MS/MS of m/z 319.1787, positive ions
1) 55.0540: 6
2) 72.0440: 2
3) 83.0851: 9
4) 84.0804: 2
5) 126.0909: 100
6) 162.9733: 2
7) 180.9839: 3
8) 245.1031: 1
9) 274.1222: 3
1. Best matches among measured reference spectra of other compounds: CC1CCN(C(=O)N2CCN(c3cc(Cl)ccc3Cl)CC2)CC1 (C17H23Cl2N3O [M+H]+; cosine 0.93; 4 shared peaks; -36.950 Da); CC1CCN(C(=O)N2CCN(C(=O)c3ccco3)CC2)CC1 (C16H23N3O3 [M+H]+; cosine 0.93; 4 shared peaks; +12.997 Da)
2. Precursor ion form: [M+H]+
3. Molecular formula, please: C13H26N4O3S
4. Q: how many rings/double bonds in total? 3
5. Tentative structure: CC1CCN(C(=O)N2CCN(S(=O)(=O)N(C)C)CC2)CC1
6. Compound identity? N,N-dimethyl-4-(4-methylpiperidine-1-carbonyl)piperazine-1-sulfonamide
7. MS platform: Orbitrap ID-X
8. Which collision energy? NCE 30
